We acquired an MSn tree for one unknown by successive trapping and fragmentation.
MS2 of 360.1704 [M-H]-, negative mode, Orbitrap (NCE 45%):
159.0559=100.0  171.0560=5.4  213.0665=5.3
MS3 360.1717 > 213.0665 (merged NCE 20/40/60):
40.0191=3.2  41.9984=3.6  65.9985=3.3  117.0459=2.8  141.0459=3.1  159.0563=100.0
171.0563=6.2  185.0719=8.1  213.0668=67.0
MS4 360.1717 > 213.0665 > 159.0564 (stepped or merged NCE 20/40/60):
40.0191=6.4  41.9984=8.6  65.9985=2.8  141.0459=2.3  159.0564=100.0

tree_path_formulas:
C22H22N3O2- -(C10H13N)-> C12H9N2O2- -(C3H2O)-> C9H7N2O-
Question: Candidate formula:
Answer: C22H23N3O2
Question: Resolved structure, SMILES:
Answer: c1(=O)[nH]c(CCCC(=O)N2Cc3ccccc3C(C)C2)nc2ccccc12
